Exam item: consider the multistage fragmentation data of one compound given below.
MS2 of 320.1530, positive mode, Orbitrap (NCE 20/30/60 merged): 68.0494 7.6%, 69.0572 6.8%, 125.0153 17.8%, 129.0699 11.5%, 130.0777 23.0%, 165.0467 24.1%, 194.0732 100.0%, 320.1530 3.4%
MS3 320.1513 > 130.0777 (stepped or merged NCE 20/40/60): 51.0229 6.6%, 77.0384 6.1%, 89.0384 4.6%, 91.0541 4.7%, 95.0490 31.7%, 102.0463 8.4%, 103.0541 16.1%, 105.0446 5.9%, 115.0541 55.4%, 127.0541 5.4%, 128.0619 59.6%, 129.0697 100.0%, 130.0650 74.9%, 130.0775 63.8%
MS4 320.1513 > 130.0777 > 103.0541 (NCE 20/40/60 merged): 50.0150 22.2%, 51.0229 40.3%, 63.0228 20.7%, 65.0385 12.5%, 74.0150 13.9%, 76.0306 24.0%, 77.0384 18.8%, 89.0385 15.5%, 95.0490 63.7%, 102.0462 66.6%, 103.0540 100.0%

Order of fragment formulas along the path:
C17H23ClN3O+ -(C7H13ClN3O)-> C10H10+ -(C2H3)-> C8H7+
Which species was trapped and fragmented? [M+H]+
What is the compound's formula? C17H22ClN3O
Which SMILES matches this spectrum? CC(C)(C)c1nnc(CN2CCCC2c2ccccc2Cl)o1
